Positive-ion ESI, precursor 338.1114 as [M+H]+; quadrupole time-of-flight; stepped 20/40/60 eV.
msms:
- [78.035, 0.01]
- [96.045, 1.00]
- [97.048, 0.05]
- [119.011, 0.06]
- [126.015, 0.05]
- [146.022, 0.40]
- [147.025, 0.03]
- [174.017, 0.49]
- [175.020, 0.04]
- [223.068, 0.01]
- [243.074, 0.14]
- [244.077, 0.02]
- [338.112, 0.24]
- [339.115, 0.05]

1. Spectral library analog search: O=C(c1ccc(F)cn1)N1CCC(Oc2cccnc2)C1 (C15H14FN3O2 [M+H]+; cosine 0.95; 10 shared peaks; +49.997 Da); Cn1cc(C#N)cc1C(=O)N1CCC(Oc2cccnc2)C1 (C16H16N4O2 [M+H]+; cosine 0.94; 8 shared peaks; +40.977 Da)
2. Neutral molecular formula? C16H14F3N3O2
3. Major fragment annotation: 243.074 C11H10F3N2O+, 174.017 C7H3F3NO+, 146.022 C6H3F3N+, 126.015 C6H2F2N+
4. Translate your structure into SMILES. O=C(c1ccncc1C(F)(F)F)N1CCC(Oc2ccncc2)C1
